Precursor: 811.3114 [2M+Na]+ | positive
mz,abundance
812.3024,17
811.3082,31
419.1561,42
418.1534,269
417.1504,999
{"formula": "C22H20F2N4O", "instrument": "Bruker timsTOF Pro 2", "collision_energy": "20 eV", "ccs": "284.1"}
